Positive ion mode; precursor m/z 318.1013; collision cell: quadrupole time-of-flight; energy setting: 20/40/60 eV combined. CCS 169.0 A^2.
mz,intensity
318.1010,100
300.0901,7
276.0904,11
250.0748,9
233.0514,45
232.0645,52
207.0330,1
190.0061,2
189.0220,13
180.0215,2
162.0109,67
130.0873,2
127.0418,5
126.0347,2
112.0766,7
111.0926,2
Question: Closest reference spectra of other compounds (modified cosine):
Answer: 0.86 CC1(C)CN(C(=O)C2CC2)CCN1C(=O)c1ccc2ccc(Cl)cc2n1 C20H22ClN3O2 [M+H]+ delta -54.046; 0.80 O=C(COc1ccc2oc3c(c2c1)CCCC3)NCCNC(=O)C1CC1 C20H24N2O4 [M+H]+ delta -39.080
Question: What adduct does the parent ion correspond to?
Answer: [M+H]+
Question: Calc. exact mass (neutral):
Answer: 317.0931
Question: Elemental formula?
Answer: C16H16ClN3O2
Question: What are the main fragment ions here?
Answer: 300.0901 C16H15ClN3O+, 276.0904 C14H15ClN3O+, 250.0748 C12H13ClN3O+, 232.0645 C12H11ClN3+, 189.0220 C10H6ClN2+, 162.0109 C9H5ClN+, 127.0418 C9H5N+, 112.0766 C6H10NO+
Question: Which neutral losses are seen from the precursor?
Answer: H2O (water) to 300.0901
Question: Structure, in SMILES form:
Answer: CC1CC(=O)NCCN1C(=O)c1ccc2ccc(Cl)cc2n1
